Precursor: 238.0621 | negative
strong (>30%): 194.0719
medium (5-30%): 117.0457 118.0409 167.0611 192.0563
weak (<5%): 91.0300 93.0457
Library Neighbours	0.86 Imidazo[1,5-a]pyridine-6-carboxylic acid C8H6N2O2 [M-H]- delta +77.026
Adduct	[M-H]-
Formula	C13H9N3O2
Fragments	194.0719 C12H8N3-; 192.0563 C12H6N3-; 117.0457 C7H5N2-
Rdbe	11
Name	2-(1H-benzimidazol-1-yl)nicotinic acid
Smiles	O=C(O)c1cccnc1-n1cnc2ccccc21
Instrument	Orbitrap ID-X, MSn scans merged into one pseudo-MS2
Collision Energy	merged NCE 15/20/40/60
